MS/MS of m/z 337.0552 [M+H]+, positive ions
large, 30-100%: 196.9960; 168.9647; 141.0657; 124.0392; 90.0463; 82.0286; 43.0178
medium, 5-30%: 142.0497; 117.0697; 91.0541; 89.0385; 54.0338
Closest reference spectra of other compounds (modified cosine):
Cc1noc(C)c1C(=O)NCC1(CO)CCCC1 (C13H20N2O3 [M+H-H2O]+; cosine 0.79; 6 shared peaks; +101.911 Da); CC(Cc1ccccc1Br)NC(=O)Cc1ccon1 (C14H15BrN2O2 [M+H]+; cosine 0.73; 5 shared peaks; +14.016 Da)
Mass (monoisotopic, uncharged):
336.0473
From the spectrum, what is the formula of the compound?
C15H17BrN2O2
Annotate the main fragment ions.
196.9960 C9H10Br+; 141.0657 C6H9N2O2+; 124.0392 C6H6NO2+; 82.0286 C4H4NO+; 54.0338 C3H4N+
Tentative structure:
Cc1noc(C)c1C(=O)NC(C)(C)c1ccccc1Br
What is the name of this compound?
N-[2-(2-bromophenyl)propan-2-yl]-3,5-dimethyl-1,2-oxazole-4-carboxamide
Which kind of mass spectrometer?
Orbitrap ID-X, MSn scans merged into one pseudo-MS2
CE:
merged NCE 15/20/40/60
